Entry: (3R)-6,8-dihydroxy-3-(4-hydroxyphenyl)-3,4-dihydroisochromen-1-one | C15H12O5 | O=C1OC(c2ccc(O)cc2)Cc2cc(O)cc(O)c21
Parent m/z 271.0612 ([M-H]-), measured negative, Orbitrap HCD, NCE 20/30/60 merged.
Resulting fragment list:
253.0493 ... 100; 271.0597 ... 87; 227.0704 ... 60; 143.0503 ... 21; 167.0502 ... 12; 180.0580 ... 10; 41.0032 ... 8; 209.0602 ... 7
